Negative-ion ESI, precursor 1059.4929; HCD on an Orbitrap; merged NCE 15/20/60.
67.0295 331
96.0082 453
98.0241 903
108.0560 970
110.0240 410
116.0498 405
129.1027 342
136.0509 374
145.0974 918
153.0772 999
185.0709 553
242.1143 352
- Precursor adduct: [M+Cl]-
- Anyone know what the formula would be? C50H68N14O10
- Which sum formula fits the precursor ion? C50H68ClN14O10-
- Annotate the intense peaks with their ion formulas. 67.0295 C3H3N2-
- What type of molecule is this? Amino acids, peptides, and analogues
- What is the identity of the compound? Bremelanotide
- Annotated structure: CCCCC(NC(C)=O)C(=O)NC1CC(=O)NCCCCC(C(=O)O)NC(=O)C(Cc2c[nH]c3ccccc23)NC(=O)C(CCCN=C(N)N)NC(=O)C(Cc2ccccc2)NC(=O)C(Cc2cnc[nH]2)NC1=O
